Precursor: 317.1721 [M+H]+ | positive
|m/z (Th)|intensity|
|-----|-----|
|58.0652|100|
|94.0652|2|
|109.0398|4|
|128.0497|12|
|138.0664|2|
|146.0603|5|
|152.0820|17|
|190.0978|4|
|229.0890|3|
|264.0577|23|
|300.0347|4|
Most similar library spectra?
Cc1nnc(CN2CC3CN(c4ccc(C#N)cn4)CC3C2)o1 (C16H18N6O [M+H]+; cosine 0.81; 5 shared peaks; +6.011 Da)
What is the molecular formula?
C15H20N6O2
Ring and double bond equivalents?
9
Write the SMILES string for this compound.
COc1ccnc(N2CC3CN(Cc4nc(C)no4)CC3C2)n1
Instrument:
Orbitrap ID-X
Collision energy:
60% (normalized)
